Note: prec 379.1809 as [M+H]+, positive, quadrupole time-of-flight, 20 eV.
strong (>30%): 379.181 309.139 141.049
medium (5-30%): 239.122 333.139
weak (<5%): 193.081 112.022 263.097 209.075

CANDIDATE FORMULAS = C14H29ClF2N2O5 (+0.8 ppm), C18H26N4O3S (+2.8 ppm), C17H29Cl2FN4 (-4.5 ppm); 81 CHNOPSFCl formulas within 10 ppm
FORMULA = C18H26N4O3S
NEUTRAL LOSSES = C2H6O (ethanol) to 333.139
SMILES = CCOC1(c2nc(C3CCCO3)no2)CCN(Cc2csc(C)n2)CC1
